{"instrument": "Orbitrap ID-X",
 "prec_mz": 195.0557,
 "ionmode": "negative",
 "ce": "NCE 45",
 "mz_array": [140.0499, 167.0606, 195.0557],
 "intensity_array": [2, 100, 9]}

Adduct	[M-H]-
Formula	C12H8N2O
Precursor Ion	C12H7N2O-
Neutral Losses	CO (carbon monoxide) to 167.0606
Np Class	Alkaloids; Tryptophan alkaloids; Carboline alkaloids
Name	9H-pyrido[3,4-b]indole-1-carbaldehyde
Smiles	O=Cc1nccc2c1[nH]c1ccccc12
Main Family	Simaroubaceae
